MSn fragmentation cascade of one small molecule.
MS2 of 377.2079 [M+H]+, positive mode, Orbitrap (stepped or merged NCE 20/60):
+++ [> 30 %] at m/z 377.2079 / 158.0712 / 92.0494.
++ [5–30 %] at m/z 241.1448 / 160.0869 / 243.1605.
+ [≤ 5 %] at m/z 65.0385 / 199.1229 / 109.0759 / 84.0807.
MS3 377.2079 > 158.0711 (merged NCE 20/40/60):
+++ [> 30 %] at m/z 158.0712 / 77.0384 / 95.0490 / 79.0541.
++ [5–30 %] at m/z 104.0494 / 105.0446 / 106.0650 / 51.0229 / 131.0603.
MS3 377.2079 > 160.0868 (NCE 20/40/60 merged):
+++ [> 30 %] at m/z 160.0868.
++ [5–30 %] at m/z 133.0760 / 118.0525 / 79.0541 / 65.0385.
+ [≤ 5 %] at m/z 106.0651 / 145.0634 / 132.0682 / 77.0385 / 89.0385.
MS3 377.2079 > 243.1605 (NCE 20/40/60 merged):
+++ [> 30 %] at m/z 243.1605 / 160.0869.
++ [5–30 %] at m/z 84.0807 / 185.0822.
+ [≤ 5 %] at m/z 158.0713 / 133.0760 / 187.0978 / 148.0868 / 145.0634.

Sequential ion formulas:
C21H25N6O+ -(C12H17N3O)-> C9H8N3+
C21H25N6O+ -(C12H15N3O)-> C9H10N3+
C21H25N6O+ -(C7H6N2O)-> C14H19N4+
{"formula": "C21H24N6O", "smiles": "Cc1cc(C)c2c(N3CCCCC3)nc(C(=O)NCc3cccnc3)nc2n1", "name": "5,7-DIMETHYL-4-(PIPERIDIN-1-YL)-N-[(PYRIDIN-3-YL)METHYL]PYRIDO[2,3-D]PYRIMIDINE-2-CARBOXAMIDE"}
